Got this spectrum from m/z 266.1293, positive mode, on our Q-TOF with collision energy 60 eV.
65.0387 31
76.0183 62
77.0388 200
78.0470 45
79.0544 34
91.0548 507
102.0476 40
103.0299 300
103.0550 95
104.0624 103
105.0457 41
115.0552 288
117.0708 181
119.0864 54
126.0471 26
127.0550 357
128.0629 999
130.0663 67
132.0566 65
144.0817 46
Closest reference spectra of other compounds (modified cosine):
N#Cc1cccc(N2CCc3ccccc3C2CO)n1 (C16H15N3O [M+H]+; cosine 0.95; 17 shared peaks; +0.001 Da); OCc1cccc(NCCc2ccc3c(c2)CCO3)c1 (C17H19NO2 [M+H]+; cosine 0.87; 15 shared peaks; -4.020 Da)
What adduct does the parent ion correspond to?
[M+H]+
State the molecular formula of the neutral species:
C16H15N3O
What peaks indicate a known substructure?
91.0548 = benzyl/tropylium; 77.0388 = phenyl
Proposed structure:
N#Cc1ccc(N2CCc3ccccc3C2CO)nc1
